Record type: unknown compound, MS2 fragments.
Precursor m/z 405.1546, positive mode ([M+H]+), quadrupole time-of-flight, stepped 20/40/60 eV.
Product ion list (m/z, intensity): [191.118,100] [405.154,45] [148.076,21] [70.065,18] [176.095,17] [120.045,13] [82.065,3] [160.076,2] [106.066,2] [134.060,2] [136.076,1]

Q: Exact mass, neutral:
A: 404.1460
Q: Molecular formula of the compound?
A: C20H19F3N4O2
Q: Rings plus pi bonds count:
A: 12
Q: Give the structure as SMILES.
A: Oc1ccccc1N1CCN(Cc2nc(-c3cccc(C(F)(F)F)c3)no2)CC1
Q: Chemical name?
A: 2-[4-({3-[3-(trifluoromethyl)phenyl]-1,2,4-oxadiazol-5-yl}methyl)piperazin-1-yl]phenol
